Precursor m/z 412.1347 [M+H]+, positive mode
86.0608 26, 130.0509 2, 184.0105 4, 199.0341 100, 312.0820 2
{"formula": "C18H22FN3O5S", "fragments": "199.0341 C8H8FN2OS+; 184.0105 C7H5FN2OS+; 86.0608 C4H8NO+", "smiles": "COc1cc(F)cc2sc(NC(=O)C3COCCN3C(=O)OC(C)(C)C)nc12", "instrument": "Bruker timsTOF Pro 2", "collision_energy": "40 eV", "ccs": "197.8"}
